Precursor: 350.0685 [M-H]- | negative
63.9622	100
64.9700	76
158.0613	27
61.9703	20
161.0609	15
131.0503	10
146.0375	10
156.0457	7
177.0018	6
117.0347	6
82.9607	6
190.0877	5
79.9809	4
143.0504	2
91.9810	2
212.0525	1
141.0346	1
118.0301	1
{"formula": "C14H16F3NO4S", "smiles": "c1(C(CNS(=O)(=O)CCC(F)(F)F)OC)cc2ccccc2o1", "instrument": "Orbitrap ID-X", "collision_energy": "NCE 60%"}
